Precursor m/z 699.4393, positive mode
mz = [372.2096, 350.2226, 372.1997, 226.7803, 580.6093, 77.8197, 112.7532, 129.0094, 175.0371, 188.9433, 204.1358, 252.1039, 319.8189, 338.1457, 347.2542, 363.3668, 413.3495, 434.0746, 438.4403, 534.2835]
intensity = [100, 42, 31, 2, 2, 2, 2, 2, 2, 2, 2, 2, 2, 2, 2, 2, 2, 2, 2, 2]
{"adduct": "[2M+H]+", "neutral_mass": "349.2166", "formula": "C19H28FN3O2", "name": "1-{2-[(4-fluoro-3-methylphenyl)amino]acetyl}-N-methyl-N-(propan-2-yl)piperidine-4-carboxamide", "smiles": "Cc1cc(NCC(=O)N2CCC(C(=O)N(C)C(C)C)CC2)ccc1F", "instrument": "Bruker timsTOF Pro 2", "collision_energy": "40 eV", "ccs": "258.6"}
